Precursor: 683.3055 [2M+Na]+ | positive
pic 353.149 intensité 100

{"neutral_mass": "330.1580", "formula": "C18H22N2O4", "instrument": "Bruker timsTOF Pro 2", "collision_energy": "60 eV", "ccs": "264.2"}
